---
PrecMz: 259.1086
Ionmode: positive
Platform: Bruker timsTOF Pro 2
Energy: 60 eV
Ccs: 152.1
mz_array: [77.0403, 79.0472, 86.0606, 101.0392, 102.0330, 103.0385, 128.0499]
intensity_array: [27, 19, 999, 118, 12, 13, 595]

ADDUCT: [M+H]+
NEUTRAL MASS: 258.1004
PRECURSOR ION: C14H15N2O3+
FRAGMENTS: 128.0499 C9H6N+; 86.0606 C4H8NO+
DIAGNOSTIC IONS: 77.0403 = phenyl
FORMULA: C14H14N2O3
RDBE: 9
GROUPS: ester, amide, benzene ring, pyridine
SMILES: NC(=O)CCCOC(=O)c1nccc2ccccc12
NAME: 3-carbamoylpropyl isoquinoline-1-carboxylate
